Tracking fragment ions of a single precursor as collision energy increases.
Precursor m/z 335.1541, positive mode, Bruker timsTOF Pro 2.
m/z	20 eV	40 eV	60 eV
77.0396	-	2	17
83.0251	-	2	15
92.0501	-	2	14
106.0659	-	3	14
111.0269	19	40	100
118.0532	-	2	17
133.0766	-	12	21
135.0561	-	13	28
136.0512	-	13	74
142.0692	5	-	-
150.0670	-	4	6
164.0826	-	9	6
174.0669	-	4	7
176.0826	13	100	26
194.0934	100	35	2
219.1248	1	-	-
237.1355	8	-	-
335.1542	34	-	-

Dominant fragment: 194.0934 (C9H12N3O2+) at low energy, 111.0269 (C6H7S+) at high energy.
Q: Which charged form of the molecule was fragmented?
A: [M+H]+
Q: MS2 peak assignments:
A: 194.0934 C9H12N3O2+; 176.0826 C9H10N3O+; 136.0512 C6H6N3O+; 135.0561 C7H7N2O+; 133.0766 C8H9N2+; 118.0532 C7H6N2+; 111.0269 C6H7S+; 106.0659 C7H8N+
Q: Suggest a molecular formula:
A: C16H22N4O2S
Q: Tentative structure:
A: Cc1ccc(CN(C)C(=O)Nc2cc(C3CCCO3)nn2C)s1
